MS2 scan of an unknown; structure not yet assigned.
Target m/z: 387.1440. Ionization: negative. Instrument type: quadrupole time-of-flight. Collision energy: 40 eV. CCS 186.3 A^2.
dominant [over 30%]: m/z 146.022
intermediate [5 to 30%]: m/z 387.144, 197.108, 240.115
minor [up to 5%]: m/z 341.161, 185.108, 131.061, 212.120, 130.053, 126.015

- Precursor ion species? [M-H]-
- Theoretical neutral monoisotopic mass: 388.1511
- Any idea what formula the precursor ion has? C20H18F3N4O-
- Assigned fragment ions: 240.115 C14H14N3O-, 212.120 C13H14N3-, 197.108 C13H13N2-, 185.108 C12H13N2-, 146.022 C6H3F3N-, 131.061 C8H7N2-
- What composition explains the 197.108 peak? C13H13N2-
- Precursor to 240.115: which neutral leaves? C6H4F3N
- State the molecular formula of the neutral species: C20H19F3N4O
- Rings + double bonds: 12
- Annotated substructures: amide; benzene ring; pyridine; piperidine; imidazole; trifluoromethyl
- Write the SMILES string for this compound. c1cc(C(=O)N2CCC(Cc3nc4ccccc4[nH]3)CC2)c(C(F)(F)F)cn1
